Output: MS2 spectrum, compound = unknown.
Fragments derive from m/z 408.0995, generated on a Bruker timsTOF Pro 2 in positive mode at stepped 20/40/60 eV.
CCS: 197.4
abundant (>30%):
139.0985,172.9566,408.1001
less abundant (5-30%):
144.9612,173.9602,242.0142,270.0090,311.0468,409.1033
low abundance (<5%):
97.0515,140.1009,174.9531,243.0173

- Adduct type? [M+H]+
- Anyone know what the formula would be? C18H19Cl2N5O2
- Molecular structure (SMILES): O=C(Nc1nnc2n1CCCC2)C1CCCN1C(=O)c1cc(Cl)cc(Cl)c1
